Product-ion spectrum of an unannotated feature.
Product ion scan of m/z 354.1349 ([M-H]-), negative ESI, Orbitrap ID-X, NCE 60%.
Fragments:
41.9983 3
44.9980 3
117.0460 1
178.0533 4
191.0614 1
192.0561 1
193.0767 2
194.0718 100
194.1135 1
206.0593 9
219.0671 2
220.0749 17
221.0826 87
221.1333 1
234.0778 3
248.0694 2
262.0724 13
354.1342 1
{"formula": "C21H17N5O", "smiles": "O=C1Nc2cc3[nH]nc(-c4ccncc4)c3cc2CN1Cc1ccccc1"}
